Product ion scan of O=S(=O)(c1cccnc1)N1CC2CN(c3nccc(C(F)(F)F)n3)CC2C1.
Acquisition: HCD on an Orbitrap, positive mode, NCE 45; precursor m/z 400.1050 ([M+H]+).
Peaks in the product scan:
44.049 49
80.049 46
96.044 22
144.011 61
190.058 84
240.074 15
257.101 100
400.106 17
